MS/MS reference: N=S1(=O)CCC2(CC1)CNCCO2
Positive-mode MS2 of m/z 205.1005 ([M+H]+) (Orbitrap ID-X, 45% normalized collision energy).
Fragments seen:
44.0493	30	C2H6N+
79.0539	28	C6H7+
82.0647	26	C5H8N+
108.0806	25	C7H10N+
110.0960	27	C7H12N+
112.0753	100	C6H10NO+
126.0911	26	C7H12NO+
